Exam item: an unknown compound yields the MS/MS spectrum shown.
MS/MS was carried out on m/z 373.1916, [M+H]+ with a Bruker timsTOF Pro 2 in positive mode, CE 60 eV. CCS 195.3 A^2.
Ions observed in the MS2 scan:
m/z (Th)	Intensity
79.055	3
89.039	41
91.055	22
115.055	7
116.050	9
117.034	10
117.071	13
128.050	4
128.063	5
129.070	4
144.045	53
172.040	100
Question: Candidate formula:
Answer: C24H24N2O2
Question: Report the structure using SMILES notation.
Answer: O=C(c1c[nH]c(=O)c2ccccc12)N1CC(c2ccccc2)C2CCCCC21
